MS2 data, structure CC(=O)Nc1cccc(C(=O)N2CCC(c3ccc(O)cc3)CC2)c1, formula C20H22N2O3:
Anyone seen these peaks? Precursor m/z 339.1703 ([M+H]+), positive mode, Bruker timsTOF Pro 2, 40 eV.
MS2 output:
major (>30%): m/z 162.0554
moderate (5-30%): m/z 134.0606, 107.0501
minor (<5%): m/z 92.0508, 176.0713, 161.0964, 120.0452, 93.0345
